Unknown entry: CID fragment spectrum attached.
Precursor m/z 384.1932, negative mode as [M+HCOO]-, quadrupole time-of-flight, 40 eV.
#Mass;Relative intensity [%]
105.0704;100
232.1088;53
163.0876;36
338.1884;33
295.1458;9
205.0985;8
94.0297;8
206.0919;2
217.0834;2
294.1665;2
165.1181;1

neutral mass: 339.1947
neutral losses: CH2O2 (formic acid from the adduct) to 338.1884
formula: C20H25N3O2
smiles: Cc1ccccc1CC(C)NC(=O)c1cncc(N2CCOCC2)c1
name: N-[1-(2-methylphenyl)propan-2-yl]-5-(morpholin-4-yl)pyridine-3-carboxamide
